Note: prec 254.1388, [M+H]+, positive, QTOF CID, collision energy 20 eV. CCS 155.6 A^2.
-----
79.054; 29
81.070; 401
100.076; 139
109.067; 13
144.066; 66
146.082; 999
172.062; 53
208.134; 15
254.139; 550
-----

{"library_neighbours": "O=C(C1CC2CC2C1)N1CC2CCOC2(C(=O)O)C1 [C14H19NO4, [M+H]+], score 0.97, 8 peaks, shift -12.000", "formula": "C13H19NO4", "precursor_ion": "C13H20NO4+", "fragments": "172.062 C7H10NO4+; 146.082 C6H12NO3+; 144.066 C6H10NO3+; 100.076 C5H10NO+; 81.070 C6H9+", "smiles": "COC1(C(=O)O)CCN(C(=O)C2CC3CC3C2)C1"}
